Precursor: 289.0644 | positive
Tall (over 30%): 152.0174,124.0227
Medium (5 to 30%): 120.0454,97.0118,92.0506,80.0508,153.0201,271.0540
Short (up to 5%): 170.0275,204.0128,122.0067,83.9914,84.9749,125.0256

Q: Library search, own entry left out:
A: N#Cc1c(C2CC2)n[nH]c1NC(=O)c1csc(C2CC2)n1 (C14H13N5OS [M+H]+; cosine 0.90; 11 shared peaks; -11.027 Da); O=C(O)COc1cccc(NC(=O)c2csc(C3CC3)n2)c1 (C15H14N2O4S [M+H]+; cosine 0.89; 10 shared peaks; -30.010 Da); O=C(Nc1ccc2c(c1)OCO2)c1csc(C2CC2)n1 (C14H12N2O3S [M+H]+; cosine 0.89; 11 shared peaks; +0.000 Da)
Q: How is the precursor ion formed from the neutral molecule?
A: [M+H]+
Q: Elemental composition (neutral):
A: C14H12N2O3S
Q: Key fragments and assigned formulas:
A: 271.0540 C14H11N2O2S+, 152.0174 C7H6NOS+, 124.0227 C6H6NS+, 120.0454 C7H6NO+, 92.0506 C6H6N+
Q: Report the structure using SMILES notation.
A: O=C(O)c1ccc(NC(=O)c2csc(C3CC3)n2)cc1
Q: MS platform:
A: Bruker timsTOF Pro 2
Q: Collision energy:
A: 40 eV
Q: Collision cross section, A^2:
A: 170.9
